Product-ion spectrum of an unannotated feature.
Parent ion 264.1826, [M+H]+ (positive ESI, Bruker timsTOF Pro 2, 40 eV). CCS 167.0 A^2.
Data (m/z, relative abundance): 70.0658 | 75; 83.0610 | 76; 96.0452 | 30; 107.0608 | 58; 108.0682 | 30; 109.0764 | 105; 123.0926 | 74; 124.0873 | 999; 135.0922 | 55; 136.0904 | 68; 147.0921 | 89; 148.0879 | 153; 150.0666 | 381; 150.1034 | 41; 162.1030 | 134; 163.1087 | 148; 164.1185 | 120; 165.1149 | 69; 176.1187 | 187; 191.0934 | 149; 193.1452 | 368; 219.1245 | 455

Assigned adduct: [M+H]+. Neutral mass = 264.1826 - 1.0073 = 263.1753 Da.
Even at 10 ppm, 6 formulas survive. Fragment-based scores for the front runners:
C13H21N5O +2.7 ppm, 94%
C13H29NS2 +4.5 ppm, 18%
C12H25NO5 +7.8 ppm, 14%
C13H21N5O accounts for m/z 124.0873 as C6H10N3+, something the runner-up C13H29NS2 cannot do.
Best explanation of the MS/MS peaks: C13H21N5O (+2.7 ppm, RDBE 6).
Taking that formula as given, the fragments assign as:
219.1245 C11H15N4O+, loss of dimethylamine or ethylamine (C2H7N)
193.1452 C10H17N4+, loss of C3H5NO
191.0934 C9H11N4O+, loss of C4H11N
176.1187 C10H14N3+, loss of C3H8N2O
164.1185 C9H14N3+, loss of C4H8N2O
162.1030 C9H12N3+, loss of C4H10N2O
148.0879 C8H10N3+, loss of C5H12N2O
124.0873 C6H10N3+, loss of C7H12N2O
109.0764 C6H9N2+, loss of C7H13N3O
Substructure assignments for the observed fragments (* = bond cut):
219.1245 *C(=O)N1CCC(Nc2cc(C)nc(C)n2)C1
193.1452 *N1CCC(Nc2cc(C)nc(C)n2)C1
176.1187 *CCC(C*)Nc1cc(C)nc(C)n1
124.0873 *Nc1cc(C)nc(C)n1
The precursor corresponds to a C13H21N5O species with structure Cc1nc(C)cc(NC2CCN(C(=O)NCC)C2)n1.
